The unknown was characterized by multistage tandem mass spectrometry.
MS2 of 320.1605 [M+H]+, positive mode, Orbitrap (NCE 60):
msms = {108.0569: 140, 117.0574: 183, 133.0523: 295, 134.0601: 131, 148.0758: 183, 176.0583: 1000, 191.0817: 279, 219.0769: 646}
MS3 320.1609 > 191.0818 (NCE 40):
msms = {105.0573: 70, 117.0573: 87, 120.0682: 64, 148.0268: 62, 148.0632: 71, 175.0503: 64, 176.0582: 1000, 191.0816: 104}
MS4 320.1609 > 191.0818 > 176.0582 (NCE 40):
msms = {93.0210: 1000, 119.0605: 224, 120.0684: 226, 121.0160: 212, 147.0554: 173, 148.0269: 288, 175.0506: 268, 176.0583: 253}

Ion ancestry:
C16H22N3O4+ -(C6H11NO2)-> C10H11N2O2+ -(CH3)-> C9H8N2O2+
{"formula": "C16H21N3O4", "smiles": "COc1ccc(C(=O)NC2(C)CCOC2)cc1N1CCNC1=O"}
